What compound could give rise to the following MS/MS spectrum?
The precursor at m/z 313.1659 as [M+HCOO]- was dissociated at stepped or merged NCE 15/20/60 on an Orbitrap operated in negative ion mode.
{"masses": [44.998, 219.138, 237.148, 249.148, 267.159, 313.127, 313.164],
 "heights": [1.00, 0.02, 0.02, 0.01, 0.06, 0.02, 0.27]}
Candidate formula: C15H24O4. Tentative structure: CC1(C)CC2C(C1)C1(C)CC13C(O)OCC3(O)C2O.
